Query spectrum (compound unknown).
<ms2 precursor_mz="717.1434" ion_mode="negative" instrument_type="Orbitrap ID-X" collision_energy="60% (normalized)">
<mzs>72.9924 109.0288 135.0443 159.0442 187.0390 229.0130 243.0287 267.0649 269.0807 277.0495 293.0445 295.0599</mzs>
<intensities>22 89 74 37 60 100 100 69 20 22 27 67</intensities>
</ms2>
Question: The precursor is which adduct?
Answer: [M-H]-
Question: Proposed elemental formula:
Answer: C36H30O16
Question: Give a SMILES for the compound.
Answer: Oc1cc2c(cc1O)C(c1ccc(O)c(O)c1)C(C(=O)OC(Cc1ccc(O)c(O)c1)C(=O)O)C(C(=O)OC(Cc1ccc(O)c(O)c1)C(=O)O)=C2
Question: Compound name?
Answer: Rabdosiin
Question: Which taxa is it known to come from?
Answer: Arnebia euchroma, Salvia yunnanensis, Lithospermum erythrorhizon, among others
